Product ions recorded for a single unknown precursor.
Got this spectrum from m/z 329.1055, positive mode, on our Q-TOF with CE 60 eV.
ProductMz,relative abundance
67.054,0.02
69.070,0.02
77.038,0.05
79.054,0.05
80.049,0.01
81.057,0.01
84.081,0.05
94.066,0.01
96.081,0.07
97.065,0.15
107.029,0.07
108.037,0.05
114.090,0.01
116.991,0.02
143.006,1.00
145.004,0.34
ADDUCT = [M+H]+
DIAGNOSTIC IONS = 77.038 = phenyl
FORMULA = C15H18ClFN2O3
SMILES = NC(=O)C1(CNC(=O)Cc2c(F)cccc2Cl)CCOCC1
